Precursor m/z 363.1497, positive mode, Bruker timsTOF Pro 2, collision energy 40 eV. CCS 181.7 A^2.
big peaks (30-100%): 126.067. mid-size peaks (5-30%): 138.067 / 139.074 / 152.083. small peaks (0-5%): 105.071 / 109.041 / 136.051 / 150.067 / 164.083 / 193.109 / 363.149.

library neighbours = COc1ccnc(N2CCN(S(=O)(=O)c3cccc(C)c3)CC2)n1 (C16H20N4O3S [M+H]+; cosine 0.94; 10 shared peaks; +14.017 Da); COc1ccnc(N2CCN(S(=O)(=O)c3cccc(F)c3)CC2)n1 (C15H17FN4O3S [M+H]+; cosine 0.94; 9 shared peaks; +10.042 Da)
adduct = [M+H]+
neutral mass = 362.1413
formula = C17H22N4O3S
smiles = COc1ccnc(N2CCN(S(=O)(=O)c3cc(C)ccc3C)CC2)n1
